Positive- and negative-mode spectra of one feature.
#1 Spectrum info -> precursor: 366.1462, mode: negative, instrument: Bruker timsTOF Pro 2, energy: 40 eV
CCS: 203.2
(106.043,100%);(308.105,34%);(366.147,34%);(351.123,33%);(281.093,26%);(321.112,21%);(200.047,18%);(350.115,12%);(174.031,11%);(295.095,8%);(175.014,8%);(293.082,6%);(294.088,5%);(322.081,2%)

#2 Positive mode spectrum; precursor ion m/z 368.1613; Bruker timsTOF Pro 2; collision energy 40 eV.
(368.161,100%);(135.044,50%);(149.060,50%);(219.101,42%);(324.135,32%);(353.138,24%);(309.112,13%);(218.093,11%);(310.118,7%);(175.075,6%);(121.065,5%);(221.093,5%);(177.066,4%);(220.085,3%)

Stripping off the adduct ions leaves 367.1535 from 366.1462 as [M-H]-, 367.1540 from 368.1613 as [M+H]+.
Q: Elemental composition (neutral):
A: C20H21N3O4
Q: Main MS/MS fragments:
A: from the [M+H]+ precursor, 353.138 C19H19N3O4+; 324.135 C18H18N3O3+; 218.093 C11H12N3O2+; 149.060 C9H9O2+; 135.044 C8H7O2+
Q: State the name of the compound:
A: 3-methoxy-4-methyl-N-[2-(morpholin-4-yl)-1,3-benzoxazol-5-yl]benzamide
Q: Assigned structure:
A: COc1cc(C(=O)Nc2ccc3oc(N4CCOCC4)nc3c2)ccc1C
